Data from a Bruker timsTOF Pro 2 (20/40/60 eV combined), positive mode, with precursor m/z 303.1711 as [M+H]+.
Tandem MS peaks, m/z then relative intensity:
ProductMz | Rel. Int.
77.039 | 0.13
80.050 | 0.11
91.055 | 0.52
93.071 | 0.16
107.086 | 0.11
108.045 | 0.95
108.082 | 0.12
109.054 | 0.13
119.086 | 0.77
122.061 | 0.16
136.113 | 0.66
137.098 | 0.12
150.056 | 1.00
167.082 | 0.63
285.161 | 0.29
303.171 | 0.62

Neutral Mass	302.1630
Precursor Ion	C17H23N2O3+
Fragments	285.161 C17H21N2O2+; 167.082 C8H11N2O2+; 150.056 C8H8NO2+; 136.113 C9H14N+; 119.086 C9H11+; 108.045 C6H6NO+; 93.071 C7H9+; 91.055 C7H7+
Neutral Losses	H2O (water) to 285.161
Formula	C17H22N2O3
Rdbe	8
Groups	amide; pyridine
Smiles	O=C(CCc1ccc(=O)[nH]c1)NCC12CC1COC21CCC1
